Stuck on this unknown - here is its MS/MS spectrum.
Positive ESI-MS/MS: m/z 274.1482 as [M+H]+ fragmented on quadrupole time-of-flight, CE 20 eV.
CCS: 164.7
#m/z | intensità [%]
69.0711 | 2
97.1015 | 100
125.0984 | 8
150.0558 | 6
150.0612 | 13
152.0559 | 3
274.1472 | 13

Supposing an [M+H]+ ion, M works out to 274.1482 - 1.0073 = 273.1409 Da.
Mass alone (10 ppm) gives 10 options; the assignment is C13H23NO3S, error +3.9 ppm, RDBE 3.
Key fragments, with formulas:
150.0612 C5H12NO2S+, loss of C8H12O
125.0984 C8H13O+, loss of C5H11NO2S
97.1015 C7H13+, loss of C6H11NO3S
Cleaved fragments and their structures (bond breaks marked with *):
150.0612 *NC1CCCS(=O)(=O)C1
125.0984 *C(=O)C1CCCCCC1
97.1015 *C1CCCCCC1
Compound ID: N-(1,1-dioxo-1lambda6-thian-3-yl)cycloheptanecarboxamide; molecular formula C13H23NO3S; SMILES O=C(NC1CCCS(=O)(=O)C1)C1CCCCCC1
